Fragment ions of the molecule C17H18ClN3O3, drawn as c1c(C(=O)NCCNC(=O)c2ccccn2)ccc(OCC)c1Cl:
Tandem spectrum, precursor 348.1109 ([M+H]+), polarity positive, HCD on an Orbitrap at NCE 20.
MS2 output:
peak 348.111 / 20; peak 330.100 / 8; peak 307.108 / 2; peak 226.063 / 9; peak 183.021 / 100; peak 154.989 / 4; peak 149.071 / 12; peak 148.087 / 70
